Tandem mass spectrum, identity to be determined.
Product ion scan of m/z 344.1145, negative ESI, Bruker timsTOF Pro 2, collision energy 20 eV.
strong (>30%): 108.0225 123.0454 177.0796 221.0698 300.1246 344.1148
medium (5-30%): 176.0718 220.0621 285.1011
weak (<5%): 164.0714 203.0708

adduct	[M-H]-
neutral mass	345.1212
formula	C18H19NO6
groups	carboxylic acid, amide, methoxy, benzene ring, pyrrolidine, furan
smiles	COc1ccccc1OCc1ccc(C(=O)N2CCCC2C(=O)O)o1
name	1-{5-[(2-methoxyphenoxy)methyl]furan-2-carbonyl}pyrrolidine-2-carboxylic acid
